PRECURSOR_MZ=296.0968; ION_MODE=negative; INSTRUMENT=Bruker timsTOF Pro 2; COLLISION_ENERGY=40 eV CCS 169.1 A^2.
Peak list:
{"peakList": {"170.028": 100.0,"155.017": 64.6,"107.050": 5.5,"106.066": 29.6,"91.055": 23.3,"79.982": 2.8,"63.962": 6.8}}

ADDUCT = [M-H]-
FORMULA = C14H19NO4S
SMILES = c1cc(S(=O)(=O)NC2(C(=O)O)CCCCC2)ccc1C
